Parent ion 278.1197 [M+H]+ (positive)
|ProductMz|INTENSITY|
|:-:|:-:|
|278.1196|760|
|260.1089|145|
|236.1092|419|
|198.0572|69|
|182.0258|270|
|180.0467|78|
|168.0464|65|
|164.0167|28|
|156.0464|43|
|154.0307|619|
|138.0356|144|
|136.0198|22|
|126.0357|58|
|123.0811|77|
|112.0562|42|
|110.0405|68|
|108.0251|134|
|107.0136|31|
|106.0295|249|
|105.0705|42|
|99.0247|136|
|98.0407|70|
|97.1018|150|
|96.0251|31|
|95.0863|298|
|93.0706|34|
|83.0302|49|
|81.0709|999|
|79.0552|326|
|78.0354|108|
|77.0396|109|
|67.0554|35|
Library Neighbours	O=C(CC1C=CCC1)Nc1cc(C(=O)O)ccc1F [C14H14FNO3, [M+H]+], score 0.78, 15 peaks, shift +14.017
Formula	C15H16FNO3
Fragments	236.1092 C13H15FNO2+; 154.0307 C7H5FNO2+; 81.0709 C6H9+
Smiles	O=C(CC1=CCCCC1)Nc1cc(C(=O)O)ccc1F
Instrument	Bruker timsTOF Pro 2
Collision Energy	20/40/60 eV combined
Ccs	167.3
